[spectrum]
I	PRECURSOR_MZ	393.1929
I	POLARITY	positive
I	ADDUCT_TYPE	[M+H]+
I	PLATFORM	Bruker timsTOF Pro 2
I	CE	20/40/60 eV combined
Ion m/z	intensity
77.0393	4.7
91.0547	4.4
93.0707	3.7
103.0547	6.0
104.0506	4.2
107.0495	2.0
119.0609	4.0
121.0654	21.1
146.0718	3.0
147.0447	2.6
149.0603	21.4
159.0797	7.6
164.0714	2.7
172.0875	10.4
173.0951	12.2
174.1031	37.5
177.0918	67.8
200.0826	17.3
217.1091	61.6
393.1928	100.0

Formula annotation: C22H24N4O3. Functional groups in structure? amide; benzene ring. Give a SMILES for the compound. CCOc1ccc2c(c1)C(NC(=O)c1ccc(-c3n[nH]c(CC)n3)cc1)CCO2.
